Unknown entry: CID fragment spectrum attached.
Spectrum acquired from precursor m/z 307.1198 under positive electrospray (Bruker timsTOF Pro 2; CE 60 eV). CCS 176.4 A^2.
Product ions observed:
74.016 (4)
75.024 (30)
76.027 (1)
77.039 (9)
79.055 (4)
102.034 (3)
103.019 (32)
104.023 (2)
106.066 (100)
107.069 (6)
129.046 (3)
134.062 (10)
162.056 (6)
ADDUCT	[M+H]+
NEUTRAL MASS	306.1117
FRAGMENTS	162.056 C9H8NO2+; 134.062 C8H8NO+; 106.066 C7H8N+; 103.019 C7H3O+; 79.055 C6H7+; 77.039 C6H5+; 75.024 C6H3+; 74.016 C6H2+
DIAGNOSTIC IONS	77.039 = phenyl
FORMULA	C17H14N4O2
GROUPS	amide, benzene ring
SMILES	c1(NC(=O)c2cccc(C(=O)NC)c2)cnc2ccccc2n1
